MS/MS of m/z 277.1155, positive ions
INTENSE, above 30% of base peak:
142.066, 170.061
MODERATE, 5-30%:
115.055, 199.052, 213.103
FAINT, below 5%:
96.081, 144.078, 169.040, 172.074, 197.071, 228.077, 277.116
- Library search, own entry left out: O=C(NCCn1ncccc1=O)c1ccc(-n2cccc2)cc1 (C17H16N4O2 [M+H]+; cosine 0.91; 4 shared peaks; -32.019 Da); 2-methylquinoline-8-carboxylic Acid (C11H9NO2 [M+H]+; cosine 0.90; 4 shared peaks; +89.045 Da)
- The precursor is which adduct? [M+H]+
- Formula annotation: C15H14F2N2O
- What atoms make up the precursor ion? C15H15F2N2O+
- 2D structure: Cc1nc2ccccc2cc1C(=O)NC1CC(F)(F)C1
- Give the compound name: N-(3,3-difluorocyclobutyl)-2-methylquinoline-3-carboxamide
- Which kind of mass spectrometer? Bruker timsTOF Pro 2
- Energy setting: 40 eV
- CCS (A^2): 163.8
